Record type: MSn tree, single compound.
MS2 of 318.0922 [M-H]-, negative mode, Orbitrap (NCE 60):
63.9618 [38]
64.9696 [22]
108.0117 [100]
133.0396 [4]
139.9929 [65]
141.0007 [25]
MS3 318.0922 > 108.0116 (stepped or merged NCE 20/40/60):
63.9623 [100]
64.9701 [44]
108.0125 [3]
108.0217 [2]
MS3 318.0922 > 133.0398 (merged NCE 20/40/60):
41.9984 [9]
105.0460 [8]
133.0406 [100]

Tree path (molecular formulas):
C15H16N3O3S- -(C13H10N2O)-> C2H6NO2S-
C15H16N3O3S- -(C8H11NO2S)-> C7H5N2O-
Formula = C15H17N3O3S
Smiles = c1(CNC(=O)c2ccc(S(=O)(=O)N(C)C)cc2)ccccn1
